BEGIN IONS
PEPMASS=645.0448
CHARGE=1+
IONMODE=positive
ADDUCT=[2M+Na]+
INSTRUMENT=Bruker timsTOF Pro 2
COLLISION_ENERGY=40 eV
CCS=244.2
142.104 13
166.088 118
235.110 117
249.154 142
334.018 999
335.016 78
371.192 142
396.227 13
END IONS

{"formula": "C13H13NO4S2"}
